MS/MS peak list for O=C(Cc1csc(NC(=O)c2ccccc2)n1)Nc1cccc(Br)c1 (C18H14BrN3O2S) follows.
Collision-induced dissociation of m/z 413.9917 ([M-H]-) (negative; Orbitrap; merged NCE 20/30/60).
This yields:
57.9752;0.156
137.0063;0.121
145.0404;0.570
190.0330;0.023
217.0437;1.000 C11H9N2OS-
413.9920;0.107 C18H13BrN3O2S-
